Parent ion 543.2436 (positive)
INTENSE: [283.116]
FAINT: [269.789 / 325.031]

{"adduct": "[2M+Na]+", "formula": "C13H16N4O2", "precursor_ion": "C26H32N8NaO4+", "instrument": "Bruker timsTOF Pro 2", "collision_energy": "40 eV", "ccs": "228.6"}
